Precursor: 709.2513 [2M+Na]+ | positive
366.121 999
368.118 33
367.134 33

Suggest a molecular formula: C13H21N5O4S
Degrees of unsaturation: 6
Instrument: Bruker timsTOF Pro 2
Which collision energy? 60 eV
Collision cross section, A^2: 246.6
